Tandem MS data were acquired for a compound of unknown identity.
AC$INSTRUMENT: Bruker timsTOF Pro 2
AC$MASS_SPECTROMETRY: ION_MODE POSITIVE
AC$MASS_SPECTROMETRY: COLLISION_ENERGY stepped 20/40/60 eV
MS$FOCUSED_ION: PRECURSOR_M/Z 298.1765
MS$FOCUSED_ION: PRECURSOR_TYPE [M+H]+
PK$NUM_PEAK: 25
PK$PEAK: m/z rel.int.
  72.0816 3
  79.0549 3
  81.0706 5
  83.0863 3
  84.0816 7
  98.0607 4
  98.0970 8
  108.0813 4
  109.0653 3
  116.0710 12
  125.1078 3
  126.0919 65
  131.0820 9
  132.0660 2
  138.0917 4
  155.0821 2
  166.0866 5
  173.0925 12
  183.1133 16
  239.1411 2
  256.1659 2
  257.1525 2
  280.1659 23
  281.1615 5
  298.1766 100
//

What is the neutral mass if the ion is [M+H]+? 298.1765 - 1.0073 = 297.1692 Da.
Tolerance 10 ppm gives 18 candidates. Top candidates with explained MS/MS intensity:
C14H23N3O4 +1.2 ppm, 91%
C12H25F2N3OS +2.0 ppm, 62%
C8H24N7O3P +4.7 ppm, 84%
Most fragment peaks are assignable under C14H23N3O4, so it is kept (+1.2 ppm, RDBE 5).
Fragments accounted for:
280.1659 C14H22N3O3+, loss of water (H2O)
183.1133 C9H15N2O2+, loss of C5H9NO2
173.0925 C7H13N2O3+, loss of C7H11NO
131.0820 C5H11N2O2+, loss of C9H13NO2
126.0919 C7H12NO+, loss of C7H12N2O3
116.0710 C5H10NO2+, loss of C9H14N2O2
98.0970 C6H12N+, loss of C8H12N2O4
Q: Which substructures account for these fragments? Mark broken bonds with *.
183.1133 *CC(=O)NC1CCC(=O)NC1(C)C
173.0925 *NC(=O)COC1CN(C(C)=O)C1
131.0820 *NC(=O)COC1CN(*)C1
126.0919 *C1CCC(=O)NC1(C)C
All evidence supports C14H23N3O4 with the connectivity C1(NC(=O)COC2CN(C(C)=O)C2)CCC(=O)NC1(C)C.
